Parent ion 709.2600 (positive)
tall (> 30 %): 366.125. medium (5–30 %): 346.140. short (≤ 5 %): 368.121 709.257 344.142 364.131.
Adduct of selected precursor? [2M+Na]+. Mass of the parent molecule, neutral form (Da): 343.1350. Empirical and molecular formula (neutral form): C17H23ClFNO3. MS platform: Bruker timsTOF Pro 2. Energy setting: stepped 20/40/60 eV. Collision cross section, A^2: 252.2.
